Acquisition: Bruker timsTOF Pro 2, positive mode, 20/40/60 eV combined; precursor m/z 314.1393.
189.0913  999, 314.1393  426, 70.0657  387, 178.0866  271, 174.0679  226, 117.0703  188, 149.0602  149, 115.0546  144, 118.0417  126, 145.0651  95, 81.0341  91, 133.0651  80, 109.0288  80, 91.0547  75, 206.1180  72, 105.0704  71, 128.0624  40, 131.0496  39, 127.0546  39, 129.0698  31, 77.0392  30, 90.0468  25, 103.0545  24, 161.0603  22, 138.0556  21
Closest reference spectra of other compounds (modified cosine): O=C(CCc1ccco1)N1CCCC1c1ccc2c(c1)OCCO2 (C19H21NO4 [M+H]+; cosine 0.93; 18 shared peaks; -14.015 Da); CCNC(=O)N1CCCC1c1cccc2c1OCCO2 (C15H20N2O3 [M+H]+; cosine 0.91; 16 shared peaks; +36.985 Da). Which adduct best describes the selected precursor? [M+H]+. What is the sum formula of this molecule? C18H19NO4. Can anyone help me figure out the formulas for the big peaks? 189.0913 C12H13O2+; 178.0866 C10H12NO2+; 70.0657 C4H8N+. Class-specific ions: 70.0657 = pyrrolinium (proline/pyrrolidine immonium). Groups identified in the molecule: amide; benzene ring; pyrrolidine; furan. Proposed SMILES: c1ccc2c(c1C1CCCN1C(=O)Cc1ccoc1)OCCO2.
